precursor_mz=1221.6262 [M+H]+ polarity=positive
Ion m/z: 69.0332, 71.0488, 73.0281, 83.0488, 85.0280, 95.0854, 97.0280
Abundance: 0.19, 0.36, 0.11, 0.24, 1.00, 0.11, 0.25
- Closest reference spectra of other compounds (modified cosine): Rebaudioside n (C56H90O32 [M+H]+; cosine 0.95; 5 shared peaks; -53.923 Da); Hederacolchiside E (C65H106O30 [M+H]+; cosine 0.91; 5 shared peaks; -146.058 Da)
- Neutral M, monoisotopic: 1220.6190
- What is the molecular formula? C59H96O26
- Note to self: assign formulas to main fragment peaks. 97.0280 C5H5O2+; 85.0280 C4H5O2+; 83.0488 C5H7O+; 73.0281 C3H5O2+; 71.0488 C4H7O+; 69.0332 C4H5O+
- Rings/DBs: 12
- npclassifier: Terpenoids / Triterpenoids
- Can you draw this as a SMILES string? CC1OC(OC2C(CO)OC(OCC3OC(OC(=O)C45CCC(C)(C)CC4C4=CCC6C7(C)CCC(OC8OCC(O)C(O)C8OC8OC(CO)C(O)C(O)C8O)C(C)(C)C7CCC6(C)C4(C)CC5)C(O)C(O)C3O)C(O)C2O)C(O)C(O)C1O
- Record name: Ciwujianoside A1
- Has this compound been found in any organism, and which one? Eleutherococcus senticosus, Anemone flaccida, among others
- Instrument: Orbitrap ID-X
- Which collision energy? NCE 60%
